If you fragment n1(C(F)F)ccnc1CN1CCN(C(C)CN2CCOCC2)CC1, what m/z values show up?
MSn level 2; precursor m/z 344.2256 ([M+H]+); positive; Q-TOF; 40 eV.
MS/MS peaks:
128.108   100 = C7H14NO+
139.124   31 = C8H15N2+
126.116   26 = C7H14N2+
141.140   19 = C8H17N2+
97.076   10 = C5H9N2+
257.158   9 = C12H19F2N4+
131.043   7 = C5H5F2N2+
126.092   5 = C7H12NO+
Ion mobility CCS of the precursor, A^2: 178.1
